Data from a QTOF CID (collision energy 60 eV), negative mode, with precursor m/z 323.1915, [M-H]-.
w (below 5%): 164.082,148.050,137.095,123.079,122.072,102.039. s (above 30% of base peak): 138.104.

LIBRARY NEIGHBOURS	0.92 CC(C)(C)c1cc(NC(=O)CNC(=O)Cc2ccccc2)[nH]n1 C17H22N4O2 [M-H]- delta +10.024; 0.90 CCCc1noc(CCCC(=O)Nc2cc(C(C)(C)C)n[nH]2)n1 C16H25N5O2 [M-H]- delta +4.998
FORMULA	C16H28N4OS
FRAGMENTS	138.104 C7H12N3-; 102.039 C4H8NS-
SMILES	CC(C)(C)c1cc(NC(=O)N2CCSCC2)n(C(C)(C)C)n1
NAME	N-(1,3-di-tert-butyl-1H-pyrazol-5-yl)thiomorpholine-4-carboxamide
